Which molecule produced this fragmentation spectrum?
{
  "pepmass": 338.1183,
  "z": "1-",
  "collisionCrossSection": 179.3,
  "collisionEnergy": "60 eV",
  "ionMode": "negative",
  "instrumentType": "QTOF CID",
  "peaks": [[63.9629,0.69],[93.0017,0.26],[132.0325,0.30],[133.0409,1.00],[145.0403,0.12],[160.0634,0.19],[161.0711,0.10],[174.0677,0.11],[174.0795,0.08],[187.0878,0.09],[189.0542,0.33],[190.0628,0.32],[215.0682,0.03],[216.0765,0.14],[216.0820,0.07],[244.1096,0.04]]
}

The [M-H]- assignment implies a neutral mass of 338.1183 + 1.0073 = 339.1256 Da.
Note: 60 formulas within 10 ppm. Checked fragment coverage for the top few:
C13H15F2N7O2 +0.1 ppm, 82%
C15H21N3O4S +0.9 ppm, 100%
C14H19FN5O2P -1.4 ppm, 82%
C16H14FN7O +3.5 ppm, 82%
C9H22N7O3PS +3.9 ppm, 83%
The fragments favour C15H21N3O4S (+0.9 ppm; RDBE 7).
Fragment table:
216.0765 C11H10N3O2-, loss of C4H10O2S
190.0628 C9H8N3O2-, loss of C6H12O2S
174.0677 C9H8N3O-, loss of C6H12O3S
145.0403 C8H5N2O-, loss of C7H15NO3S
133.0409 C7H5N2O-, loss of C8H15NO3S
93.0017 C2H5O2S-, loss of C13H15N3O2
63.9629 O2S-, loss of C15H20N3O2
Pretty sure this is N-[2-(ethanesulfonyl)ethyl]-3-ethyl-N-methyl-2-oxo-2,3-dihydro-1H-1,3-benzodiazole-5-carboxamide, C15H21N3O4S, SMILES CCn1c(=O)[nH]c2ccc(C(=O)N(C)CCS(=O)(=O)CC)cc21.
